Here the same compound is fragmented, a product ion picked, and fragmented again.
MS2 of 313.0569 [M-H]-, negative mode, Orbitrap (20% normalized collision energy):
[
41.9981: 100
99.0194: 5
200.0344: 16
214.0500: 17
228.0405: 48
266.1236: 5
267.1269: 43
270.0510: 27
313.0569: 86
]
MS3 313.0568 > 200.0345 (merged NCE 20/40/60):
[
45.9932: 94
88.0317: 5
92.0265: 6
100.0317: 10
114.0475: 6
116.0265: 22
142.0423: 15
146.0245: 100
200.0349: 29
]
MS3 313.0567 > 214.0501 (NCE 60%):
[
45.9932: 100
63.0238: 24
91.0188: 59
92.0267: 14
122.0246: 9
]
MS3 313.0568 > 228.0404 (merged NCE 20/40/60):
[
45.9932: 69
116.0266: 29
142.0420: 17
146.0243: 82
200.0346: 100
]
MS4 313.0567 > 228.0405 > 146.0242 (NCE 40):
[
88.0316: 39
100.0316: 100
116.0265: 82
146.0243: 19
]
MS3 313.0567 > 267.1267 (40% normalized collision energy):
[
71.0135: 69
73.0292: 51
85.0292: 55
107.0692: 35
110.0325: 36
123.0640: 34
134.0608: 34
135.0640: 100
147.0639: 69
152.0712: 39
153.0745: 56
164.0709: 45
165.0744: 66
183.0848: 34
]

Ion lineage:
C14H9N4O5- -(C3H3N3O2)-> C11H6NO3-
C14H9N4O5- -(C3H3NO2)-> C11H6N3O3-
Q: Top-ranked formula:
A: C14H10N4O5
Q: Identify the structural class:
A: Organoheterocyclic compounds > Azolidines > Imidazolidines
Q: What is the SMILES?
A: O=C1CN(N=Cc2ccc(-c3ccc([N+](=O)[O-])cc3)o2)C(=O)N1
Q: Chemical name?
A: dantrolene
